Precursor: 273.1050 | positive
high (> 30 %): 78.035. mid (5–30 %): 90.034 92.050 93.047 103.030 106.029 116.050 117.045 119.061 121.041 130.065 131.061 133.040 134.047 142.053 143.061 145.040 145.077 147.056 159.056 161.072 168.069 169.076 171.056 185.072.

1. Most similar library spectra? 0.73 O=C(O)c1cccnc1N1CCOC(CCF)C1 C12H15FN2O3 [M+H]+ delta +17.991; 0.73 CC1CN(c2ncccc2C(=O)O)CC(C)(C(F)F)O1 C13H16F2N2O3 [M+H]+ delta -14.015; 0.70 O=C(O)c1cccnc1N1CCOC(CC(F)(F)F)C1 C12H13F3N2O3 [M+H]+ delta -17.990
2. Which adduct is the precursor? [M+H]+
3. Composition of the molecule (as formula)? C12H14F2N2O3
4. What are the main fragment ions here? 171.056 C10H7N2O+; 147.056 C8H7N2O+; 119.061 C7H7N2+
5. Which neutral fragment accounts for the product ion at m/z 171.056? C2H8F2O2
6. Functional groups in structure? carboxylic acid; pyridine; morpholine
7. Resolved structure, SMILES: CC1(C(F)F)CN(c2ncccc2C(=O)O)CCO1
8. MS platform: Bruker timsTOF Pro 2
9. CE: 60 eV
10. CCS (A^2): 152.1
